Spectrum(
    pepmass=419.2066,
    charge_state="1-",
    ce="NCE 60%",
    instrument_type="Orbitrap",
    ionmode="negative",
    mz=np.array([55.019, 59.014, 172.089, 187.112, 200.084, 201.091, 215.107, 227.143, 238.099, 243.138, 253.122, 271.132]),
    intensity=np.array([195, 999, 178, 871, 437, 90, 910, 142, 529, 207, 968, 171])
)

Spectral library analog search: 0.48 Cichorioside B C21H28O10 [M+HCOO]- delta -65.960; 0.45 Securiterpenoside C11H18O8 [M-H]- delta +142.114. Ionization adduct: [M-H]-. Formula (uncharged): C23H32O7. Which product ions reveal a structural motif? 59.014 = acetate or sugar cross-ring ion. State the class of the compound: Diterpenoids. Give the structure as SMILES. COC(=O)C1(C)CCC(O)C2(C)c3c(O)cc(C(C)C)cc3C(O)C(OC(C)=O)C12.
